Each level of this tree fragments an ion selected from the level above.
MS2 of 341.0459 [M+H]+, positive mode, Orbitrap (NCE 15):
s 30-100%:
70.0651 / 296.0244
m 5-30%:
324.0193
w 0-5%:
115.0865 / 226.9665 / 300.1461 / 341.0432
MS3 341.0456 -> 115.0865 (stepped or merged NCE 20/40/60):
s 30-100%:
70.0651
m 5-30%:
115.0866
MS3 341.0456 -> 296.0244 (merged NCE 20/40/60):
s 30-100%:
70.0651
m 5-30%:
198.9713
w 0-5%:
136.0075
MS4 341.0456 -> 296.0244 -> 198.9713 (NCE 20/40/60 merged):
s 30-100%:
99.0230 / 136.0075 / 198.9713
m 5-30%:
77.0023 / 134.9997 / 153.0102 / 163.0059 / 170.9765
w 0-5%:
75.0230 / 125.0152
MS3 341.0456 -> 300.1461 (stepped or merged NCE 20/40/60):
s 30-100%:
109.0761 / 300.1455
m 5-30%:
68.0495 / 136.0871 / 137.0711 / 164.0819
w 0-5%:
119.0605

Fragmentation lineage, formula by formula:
C15H15Cl2N2O3+ -(C10H4Cl2O2)-> C5H11N2O+
C15H15Cl2N2O3+ -(CH3NO)-> C14H12Cl2NO2+ -(C5H7NO)-> C9H5Cl2O+
Formula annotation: C15H14Cl2N2O3. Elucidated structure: NC(=O)C1CCCN1C(=O)Cc1coc2c(Cl)c(Cl)ccc12.
